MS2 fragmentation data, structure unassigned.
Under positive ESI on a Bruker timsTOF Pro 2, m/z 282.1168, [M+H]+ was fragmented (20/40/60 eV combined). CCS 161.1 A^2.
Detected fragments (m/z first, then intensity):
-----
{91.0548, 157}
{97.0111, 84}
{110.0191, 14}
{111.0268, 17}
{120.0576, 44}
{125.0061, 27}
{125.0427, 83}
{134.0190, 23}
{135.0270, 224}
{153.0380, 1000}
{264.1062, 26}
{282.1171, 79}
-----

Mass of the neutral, [M+H]+ basis: 282.1168 - 1.0073 = 281.1095 Da
For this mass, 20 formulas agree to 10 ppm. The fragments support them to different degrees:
C14H19NO3S +3.4 ppm, 100%
C9H20ClN5OS +6.5 ppm, 72%
C8H20N5O2PS +7.1 ppm, 84%
C7H16FN7O2S +8.9 ppm, 40%
C9H17F2N5OS -9.5 ppm, 85%
We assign C14H19NO3S, which fits the MS/MS peaks best (+3.4 ppm; RDBE = 6).
Candidate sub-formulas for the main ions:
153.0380 C8H9OS+, loss of C6H11NO2
135.0270 C8H7S+, loss of C6H13NO3
125.0427 C7H9S+, loss of C7H11NO3
Correct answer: O=C(O)C1CCCN(C(=O)c2sccc2C(C)C)C1 with formula C14H19NO3S
